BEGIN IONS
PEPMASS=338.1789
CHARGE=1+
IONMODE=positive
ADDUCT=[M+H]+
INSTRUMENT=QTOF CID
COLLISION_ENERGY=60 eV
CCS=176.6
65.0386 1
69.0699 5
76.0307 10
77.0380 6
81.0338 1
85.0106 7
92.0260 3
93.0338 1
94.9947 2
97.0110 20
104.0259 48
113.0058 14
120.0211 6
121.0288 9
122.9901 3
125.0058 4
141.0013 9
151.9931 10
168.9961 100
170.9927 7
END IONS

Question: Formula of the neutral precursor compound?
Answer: C18H27NO3S
Question: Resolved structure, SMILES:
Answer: c1(S(=O)(=O)CC)ccccc1C(=O)N(C)C(C)C1CCCCC1
Question: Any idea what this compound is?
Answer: N-(1-cyclohexylethyl)-2-(ethanesulfonyl)-N-methylbenzamide
